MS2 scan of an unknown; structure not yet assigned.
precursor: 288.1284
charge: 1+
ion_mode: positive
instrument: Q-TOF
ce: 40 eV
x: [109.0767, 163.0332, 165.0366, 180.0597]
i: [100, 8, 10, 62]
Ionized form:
[M+H]+
Suggest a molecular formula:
C14H17N5S
Which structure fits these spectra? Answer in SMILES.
CCc1cc2c(NCc3[nH]nc(C)c3C)ncnc2s1
Assigned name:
N-[(3,4-dimethyl-1H-pyrazol-5-yl)methyl]-6-ethylthieno[2,3-d]pyrimidin-4-amine
